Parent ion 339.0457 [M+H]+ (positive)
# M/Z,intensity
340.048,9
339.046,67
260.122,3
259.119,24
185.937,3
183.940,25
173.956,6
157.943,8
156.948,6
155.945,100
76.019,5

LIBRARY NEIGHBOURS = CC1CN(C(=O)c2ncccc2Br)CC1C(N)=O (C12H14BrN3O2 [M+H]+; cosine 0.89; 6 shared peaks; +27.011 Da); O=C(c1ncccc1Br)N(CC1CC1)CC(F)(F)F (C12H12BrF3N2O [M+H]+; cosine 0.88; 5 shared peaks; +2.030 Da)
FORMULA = C13H15BrN4O2
GROUPS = amide; urea; pyridine; piperidine; aryl bromide
SMILES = CN1C(=O)NC2CN(C(=O)c3ncccc3Br)CCC21
INSTRUMENT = Bruker timsTOF Pro 2
COLLISION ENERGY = 20/40/60 eV combined
CCS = 158.7
